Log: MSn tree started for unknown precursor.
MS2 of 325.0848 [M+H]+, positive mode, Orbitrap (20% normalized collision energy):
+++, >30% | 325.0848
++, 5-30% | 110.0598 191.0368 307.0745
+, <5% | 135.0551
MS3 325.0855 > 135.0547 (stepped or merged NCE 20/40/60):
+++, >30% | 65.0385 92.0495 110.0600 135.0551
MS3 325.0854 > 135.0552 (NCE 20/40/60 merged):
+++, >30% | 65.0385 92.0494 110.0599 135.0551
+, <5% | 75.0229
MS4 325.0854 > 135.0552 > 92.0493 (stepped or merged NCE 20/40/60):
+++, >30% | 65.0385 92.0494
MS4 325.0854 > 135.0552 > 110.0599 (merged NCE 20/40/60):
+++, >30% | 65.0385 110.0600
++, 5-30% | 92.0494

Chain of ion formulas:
C17H14ClN4O+ -(C10H7ClN2)-> C7H7N2O+ -(CHNO)-> C6H6N+
FORMULA	C17H13ClN4O
SMILES	O=C(NCc1ccccn1)c1ccnc(-c2ccc(Cl)cc2)n1
